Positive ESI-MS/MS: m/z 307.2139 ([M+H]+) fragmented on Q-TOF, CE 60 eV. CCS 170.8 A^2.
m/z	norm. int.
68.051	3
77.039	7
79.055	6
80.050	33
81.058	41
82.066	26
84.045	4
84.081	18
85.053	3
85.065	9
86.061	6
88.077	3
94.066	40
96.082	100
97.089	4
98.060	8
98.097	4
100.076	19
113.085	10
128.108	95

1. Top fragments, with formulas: 128.108 C7H14NO+, 96.082 C6H10N+, 81.058 C5H7N+
2. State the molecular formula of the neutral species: C16H26N4O2
3. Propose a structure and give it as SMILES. COC1CC(CN(C)CC(=O)NCc2cccnc2)N(C)C1
